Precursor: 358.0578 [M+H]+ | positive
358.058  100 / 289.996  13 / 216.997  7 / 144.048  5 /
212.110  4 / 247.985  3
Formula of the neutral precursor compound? C14H20BrN3OS
Give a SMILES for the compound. O=C(CSC1CCCC1)N1CC(Cn2cc(Br)cn2)C1
Instrument: Orbitrap ID-X
Energy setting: 20% (normalized)
